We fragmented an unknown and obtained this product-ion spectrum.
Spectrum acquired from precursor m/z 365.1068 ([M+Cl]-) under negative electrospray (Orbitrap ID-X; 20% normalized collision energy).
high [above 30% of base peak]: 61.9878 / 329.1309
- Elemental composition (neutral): C18H19FN2O3
- Structure, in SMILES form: O=C(NCC(CO)Cc1cccnc1)C1Cc2cc(F)ccc2O1
